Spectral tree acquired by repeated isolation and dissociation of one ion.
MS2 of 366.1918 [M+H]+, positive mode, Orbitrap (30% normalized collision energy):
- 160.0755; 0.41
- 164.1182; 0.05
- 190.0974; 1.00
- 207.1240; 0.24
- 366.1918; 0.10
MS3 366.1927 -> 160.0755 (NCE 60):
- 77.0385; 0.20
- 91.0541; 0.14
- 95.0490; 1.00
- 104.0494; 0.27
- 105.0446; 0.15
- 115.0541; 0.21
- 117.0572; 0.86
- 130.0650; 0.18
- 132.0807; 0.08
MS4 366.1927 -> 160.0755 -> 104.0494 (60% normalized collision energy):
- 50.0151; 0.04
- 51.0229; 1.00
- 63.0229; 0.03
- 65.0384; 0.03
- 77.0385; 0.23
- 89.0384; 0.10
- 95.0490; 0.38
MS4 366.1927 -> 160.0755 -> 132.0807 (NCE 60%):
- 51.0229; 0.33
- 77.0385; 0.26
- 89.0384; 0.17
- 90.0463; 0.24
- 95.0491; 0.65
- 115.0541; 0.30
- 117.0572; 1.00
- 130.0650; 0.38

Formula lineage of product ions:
C20H24N5O2+ -(C10H14N4O)-> C10H10NO+ -(C3H4O)-> C7H6N+
C20H24N5O2+ -(C10H14N4O)-> C10H10NO+ -(CO)-> C9H10N+
Molecular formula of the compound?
C20H23N5O2
Structural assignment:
O=C(Nc1ccc(N2CCCC2)nc1)NC1CC(=O)N(c2ccccc2)C1
